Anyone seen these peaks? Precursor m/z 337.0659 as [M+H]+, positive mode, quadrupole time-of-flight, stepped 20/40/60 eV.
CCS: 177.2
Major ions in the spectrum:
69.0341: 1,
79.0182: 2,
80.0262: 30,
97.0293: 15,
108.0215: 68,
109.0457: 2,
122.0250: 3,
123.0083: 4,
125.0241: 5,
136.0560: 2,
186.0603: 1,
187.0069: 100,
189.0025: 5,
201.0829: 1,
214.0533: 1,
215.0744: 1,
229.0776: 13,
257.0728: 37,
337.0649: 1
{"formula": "C15H13FN2O4S", "smiles": "Cc1cc(-c2noc(-c3ccc(CS(C)(=O)=O)o3)n2)ccc1F"}
